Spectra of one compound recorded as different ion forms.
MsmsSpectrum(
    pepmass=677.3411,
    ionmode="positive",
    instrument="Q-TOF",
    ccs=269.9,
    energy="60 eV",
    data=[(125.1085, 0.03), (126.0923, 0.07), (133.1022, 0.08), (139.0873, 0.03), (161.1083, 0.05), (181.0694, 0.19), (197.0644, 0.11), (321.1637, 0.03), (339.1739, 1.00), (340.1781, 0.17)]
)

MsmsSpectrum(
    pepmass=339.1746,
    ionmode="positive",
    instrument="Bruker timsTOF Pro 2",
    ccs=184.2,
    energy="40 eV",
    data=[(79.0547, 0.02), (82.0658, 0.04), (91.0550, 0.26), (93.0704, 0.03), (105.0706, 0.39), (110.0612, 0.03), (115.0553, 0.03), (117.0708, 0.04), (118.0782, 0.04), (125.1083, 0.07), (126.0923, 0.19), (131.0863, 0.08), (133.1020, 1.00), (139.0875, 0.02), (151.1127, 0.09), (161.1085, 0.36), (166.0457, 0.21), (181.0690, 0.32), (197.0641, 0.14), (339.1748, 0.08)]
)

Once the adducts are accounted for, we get 338.1669 from 677.3411 as [2M+H]+, 338.1673 from 339.1746 as [M+H]+.
{"formula": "C17H26N2O3S", "fragments": "from the [M+H]+ precursor, 197.0641 C10H13O2S+; 181.0690 C10H13OS+; 166.0457 C9H10OS+; 133.1020 C10H13+; 126.0923 C7H12NO+", "smiles": "CN1CCC(CNS(=O)(=O)c2ccc(C(C)(C)C)cc2)CC1=O"}
